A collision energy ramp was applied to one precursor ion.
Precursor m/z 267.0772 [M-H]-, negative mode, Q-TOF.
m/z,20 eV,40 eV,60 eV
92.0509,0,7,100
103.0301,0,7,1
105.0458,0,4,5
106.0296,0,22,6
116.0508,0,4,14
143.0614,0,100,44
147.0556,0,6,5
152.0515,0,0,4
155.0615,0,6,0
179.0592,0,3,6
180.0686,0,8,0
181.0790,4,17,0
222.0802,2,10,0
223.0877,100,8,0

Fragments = 223.0877 C14H11N2O-; 222.0802 C14H10N2O-; 181.0790 C12H9N2-; 143.0614 C9H7N2-
Formula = C15H12N2O3
Smiles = Cc1ccc(-c2nn(-c3ccccc3)cc2C(=O)O)o1
